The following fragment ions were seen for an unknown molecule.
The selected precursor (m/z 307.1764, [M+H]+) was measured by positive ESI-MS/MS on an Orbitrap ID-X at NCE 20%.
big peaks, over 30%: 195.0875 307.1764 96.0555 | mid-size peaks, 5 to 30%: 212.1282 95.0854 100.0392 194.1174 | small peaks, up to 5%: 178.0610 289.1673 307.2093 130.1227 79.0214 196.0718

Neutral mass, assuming [M+H]+: 307.1764 - 1.0073 = 306.1691 Da.
Mass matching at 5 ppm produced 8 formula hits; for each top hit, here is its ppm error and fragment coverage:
C15H22N4O3 -0.2 ppm, 99%
C15H30O2S2 +1.3 ppm, 54%
C10H23ClN8O +2.6 ppm, 93%
C12H23FN4O4 -4.0 ppm, 49%
A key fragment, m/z 100.0392, matches C4H6NO2+ derived from C15H22N4O3 and has no counterpart in C10H23ClN8O.
The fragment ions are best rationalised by C15H22N4O3 (delta -0.2 ppm, RDBE 7).
Top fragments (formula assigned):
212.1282 C11H18NO3+, loss of C4H5N3
195.0875 C8H11N4O2+, loss of C7H12O
194.1174 C11H16NO2+, loss of C4H7N3O
100.0392 C4H6NO2+, loss of C11H17N3O
96.0555 C4H6N3+, loss of C11H17NO3
95.0854 C7H11+, loss of C8H12N4O3
Parts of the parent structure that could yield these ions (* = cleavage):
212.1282 *C(=O)CC(*)C(=O)NC1CCC(CO)CC1
195.0875 *NC(=O)C1CC(=O)N(c2cn[nH]c2)C1
96.0555 *CN(*)c1cn[nH]c1
95.0854 *CC1CCC(*)CC1
Record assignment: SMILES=O=C(NC1CCC(CO)CC1)C1CC(=O)N(c2cn[nH]c2)C1; formula=C15H22N4O3
